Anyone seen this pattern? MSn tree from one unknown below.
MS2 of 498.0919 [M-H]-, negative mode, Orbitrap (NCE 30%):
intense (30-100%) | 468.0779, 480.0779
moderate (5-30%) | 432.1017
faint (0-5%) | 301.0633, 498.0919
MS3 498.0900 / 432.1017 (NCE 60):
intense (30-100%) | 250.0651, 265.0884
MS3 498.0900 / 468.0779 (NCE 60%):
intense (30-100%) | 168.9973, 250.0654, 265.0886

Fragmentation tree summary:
C24H19Cl2FN5O2-, minus CH3ClO gives C23H16ClFN5O-
C24H19Cl2FN5O2-, minus CH2O gives C23H17Cl2FN5O-
Q: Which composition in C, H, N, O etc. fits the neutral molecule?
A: C24H20Cl2FN5O2
Q: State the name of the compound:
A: VX-11e
Q: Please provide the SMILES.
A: Cc1cnc(Nc2ccc(F)cc2Cl)nc1-c1c[nH]c(C(=O)NC(CO)c2cccc(Cl)c2)c1
